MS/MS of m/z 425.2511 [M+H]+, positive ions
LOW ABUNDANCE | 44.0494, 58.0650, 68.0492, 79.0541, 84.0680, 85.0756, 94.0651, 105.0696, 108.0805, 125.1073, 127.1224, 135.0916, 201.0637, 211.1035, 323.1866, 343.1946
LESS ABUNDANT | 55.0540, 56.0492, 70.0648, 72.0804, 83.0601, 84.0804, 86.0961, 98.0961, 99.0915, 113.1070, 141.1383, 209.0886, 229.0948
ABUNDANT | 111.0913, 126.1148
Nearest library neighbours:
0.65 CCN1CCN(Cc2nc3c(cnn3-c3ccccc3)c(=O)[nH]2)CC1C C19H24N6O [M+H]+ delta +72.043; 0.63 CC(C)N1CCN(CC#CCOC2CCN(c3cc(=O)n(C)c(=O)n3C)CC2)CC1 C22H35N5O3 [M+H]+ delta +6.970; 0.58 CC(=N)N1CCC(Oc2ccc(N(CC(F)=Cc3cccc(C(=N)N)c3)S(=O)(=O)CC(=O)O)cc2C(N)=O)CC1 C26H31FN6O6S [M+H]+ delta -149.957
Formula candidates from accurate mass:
C25H30F2N4 (-0.1 ppm), C18H38FN4O2PS (+0.3 ppm), C22H31F3N4O (-2.8 ppm); 34 CHNOPSFCl formulas within 5 ppm
From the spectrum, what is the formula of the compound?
C22H31F3N4O
Annotated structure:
CC(C)N1CCN(CC#CCOC2CCN(c3ccc(C(F)(F)F)nc3)CC2)CC1
MS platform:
Orbitrap ID-X
Collision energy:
NCE 60
